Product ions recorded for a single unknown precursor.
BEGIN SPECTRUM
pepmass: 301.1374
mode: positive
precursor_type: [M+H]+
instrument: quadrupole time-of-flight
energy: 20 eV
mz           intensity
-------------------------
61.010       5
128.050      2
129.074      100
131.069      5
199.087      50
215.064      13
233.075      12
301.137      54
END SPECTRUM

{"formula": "C17H20N2OS", "smiles": "O=C(NCCSC1CCCC1)c1ccc2ccccc2n1"}
